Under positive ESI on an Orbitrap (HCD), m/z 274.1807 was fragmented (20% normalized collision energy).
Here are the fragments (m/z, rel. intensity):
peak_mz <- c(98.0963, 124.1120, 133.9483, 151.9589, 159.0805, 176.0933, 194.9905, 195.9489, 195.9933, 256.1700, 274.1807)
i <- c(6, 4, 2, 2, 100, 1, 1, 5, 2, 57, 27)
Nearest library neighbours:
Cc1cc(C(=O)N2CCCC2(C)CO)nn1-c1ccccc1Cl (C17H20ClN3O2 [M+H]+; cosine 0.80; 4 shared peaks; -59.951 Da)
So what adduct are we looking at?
[M+H]+
Molecular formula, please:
C17H23NO2
Anyone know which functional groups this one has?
amide, alcohol, benzene ring, piperidine
Identify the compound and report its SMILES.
CC1(O)CCCN(C(=O)c2ccc3c(c2)CCCC3)C1
